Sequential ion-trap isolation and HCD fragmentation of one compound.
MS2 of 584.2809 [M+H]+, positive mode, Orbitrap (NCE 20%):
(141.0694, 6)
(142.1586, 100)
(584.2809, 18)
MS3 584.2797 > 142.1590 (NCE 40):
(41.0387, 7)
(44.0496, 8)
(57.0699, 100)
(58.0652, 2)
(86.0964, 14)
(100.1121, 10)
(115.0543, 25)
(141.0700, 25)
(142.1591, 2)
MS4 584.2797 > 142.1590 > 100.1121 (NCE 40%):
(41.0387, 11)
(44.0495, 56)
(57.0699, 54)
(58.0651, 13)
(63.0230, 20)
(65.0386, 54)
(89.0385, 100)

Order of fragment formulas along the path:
C33H44Cl2N3O2+ -(C24H24Cl2N2O2)-> C9H20N+ -(C3H6)-> C6H14N+
{"formula": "C33H43Cl2N3O2", "smiles": "CC(C)CN(CC(=O)N1CCN(CC(OCc2ccc3ccccc3c2)c2ccc(Cl)cc2Cl)CC1)CC(C)C"}
